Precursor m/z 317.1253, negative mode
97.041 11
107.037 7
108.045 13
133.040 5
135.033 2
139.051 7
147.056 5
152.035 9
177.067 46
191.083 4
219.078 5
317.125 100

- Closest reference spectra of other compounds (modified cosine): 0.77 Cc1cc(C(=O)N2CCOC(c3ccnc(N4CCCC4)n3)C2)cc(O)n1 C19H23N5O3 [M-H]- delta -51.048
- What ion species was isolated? [M-H]-
- What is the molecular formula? C15H18N4O4
- Deduced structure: CCc1nnc(C2CN(C(=O)c3cncc(C)c3O)CCO2)o1
- Compound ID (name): 3-[2-(5-ethyl-1,3,4-oxadiazol-2-yl)morpholine-4-carbonyl]-5-methylpyridin-4-ol
- Which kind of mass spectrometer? Bruker timsTOF Pro 2
- Collision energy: stepped 20/40/60 eV
- Collision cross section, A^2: 174.4
